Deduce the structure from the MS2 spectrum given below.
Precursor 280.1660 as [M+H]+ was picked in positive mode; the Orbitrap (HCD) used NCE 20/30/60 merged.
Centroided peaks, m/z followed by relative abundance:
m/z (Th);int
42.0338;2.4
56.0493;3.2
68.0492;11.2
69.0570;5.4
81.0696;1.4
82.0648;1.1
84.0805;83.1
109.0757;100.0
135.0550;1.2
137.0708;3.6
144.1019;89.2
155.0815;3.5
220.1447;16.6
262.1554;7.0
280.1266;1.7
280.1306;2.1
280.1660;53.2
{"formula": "C14H21N3O3", "smiles": "Cc1n[nH]c(C)c1CC(=O)N1CCCCC1CC(=O)O"}
